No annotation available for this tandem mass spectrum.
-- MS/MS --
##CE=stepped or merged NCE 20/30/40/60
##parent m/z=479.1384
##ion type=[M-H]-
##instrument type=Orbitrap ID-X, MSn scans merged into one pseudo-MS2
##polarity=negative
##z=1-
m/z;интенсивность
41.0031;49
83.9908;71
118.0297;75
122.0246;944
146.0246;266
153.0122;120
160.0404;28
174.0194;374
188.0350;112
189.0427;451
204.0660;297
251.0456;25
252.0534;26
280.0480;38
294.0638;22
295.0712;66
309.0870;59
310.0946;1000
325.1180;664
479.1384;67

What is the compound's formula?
C24H24N4O5S
Molecular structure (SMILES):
COc1cc(Oc2ccnc3cc(OC)c(OC)cc23)ccc1NC(=O)NC(C)c1nccs1
